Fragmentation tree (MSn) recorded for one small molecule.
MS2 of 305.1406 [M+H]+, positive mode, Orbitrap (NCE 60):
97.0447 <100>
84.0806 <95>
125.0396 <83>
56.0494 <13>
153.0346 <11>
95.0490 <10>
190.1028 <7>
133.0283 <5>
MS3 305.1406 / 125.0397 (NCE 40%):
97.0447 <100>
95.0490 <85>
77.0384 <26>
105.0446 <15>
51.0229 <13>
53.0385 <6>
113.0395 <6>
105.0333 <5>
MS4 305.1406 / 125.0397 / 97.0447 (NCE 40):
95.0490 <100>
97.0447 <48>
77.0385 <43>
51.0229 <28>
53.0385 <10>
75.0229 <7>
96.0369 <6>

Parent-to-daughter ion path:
C15H18FN4O2+, minus C8H12N4O gives C7H6FO+, minus CO gives C6H6F+
- Candidate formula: C15H17FN4O2
- Assigned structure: c1(C(C(=O)O)N2CCCC(n3cncn3)C2)ccccc1F
